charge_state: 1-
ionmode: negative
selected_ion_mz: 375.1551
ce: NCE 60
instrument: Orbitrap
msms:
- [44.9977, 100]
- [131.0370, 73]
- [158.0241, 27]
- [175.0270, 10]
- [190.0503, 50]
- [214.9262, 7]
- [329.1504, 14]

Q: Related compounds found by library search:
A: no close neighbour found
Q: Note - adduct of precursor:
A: [M+HCOO]-
Q: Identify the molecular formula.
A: C18H22N2O4
Q: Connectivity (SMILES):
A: COC(=O)c1cc2cc(NC(=O)CCC3CCNCC3)ccc2o1
Q: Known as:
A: methyl 5-[3-(piperidin-4-yl)propanamido]-1-benzofuran-2-carboxylate
